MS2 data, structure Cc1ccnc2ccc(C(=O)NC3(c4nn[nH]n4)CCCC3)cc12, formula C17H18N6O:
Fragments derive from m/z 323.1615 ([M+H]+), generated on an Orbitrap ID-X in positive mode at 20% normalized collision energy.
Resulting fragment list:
84.0807 (3)
143.0730 (6)
170.0600 (32)
171.0678 (4)
187.0865 (15)
195.0552 (7)
212.0818 (4)
251.1178 (4)
253.1333 (100)
280.1445 (15)
295.1555 (7)
323.1611 (39)
